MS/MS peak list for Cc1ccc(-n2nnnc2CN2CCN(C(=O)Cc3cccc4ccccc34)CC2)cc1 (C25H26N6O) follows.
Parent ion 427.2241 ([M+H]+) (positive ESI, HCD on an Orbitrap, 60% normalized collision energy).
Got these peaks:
44.049	5
56.049	19
58.065	4
70.065	26
82.065	5
84.068	5
99.091	100
141.069	98
145.076	2
212.107	6
238.122	3
267.149	5
